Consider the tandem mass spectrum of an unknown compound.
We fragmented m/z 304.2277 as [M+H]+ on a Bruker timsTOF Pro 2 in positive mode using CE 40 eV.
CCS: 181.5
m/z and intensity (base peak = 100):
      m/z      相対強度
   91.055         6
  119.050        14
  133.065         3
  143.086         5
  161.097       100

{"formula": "C19H29NO2", "smiles": "CC(C)C(O)C1(CNCc2ccc3c(c2)CC(C)(C)O3)CC1"}
